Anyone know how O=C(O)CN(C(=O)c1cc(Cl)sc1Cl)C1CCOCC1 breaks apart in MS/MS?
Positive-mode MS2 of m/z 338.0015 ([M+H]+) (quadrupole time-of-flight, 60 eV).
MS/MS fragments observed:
peak 106.9457 912; peak 150.9177 611; peak 178.9128 1000
Collision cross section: 166.6
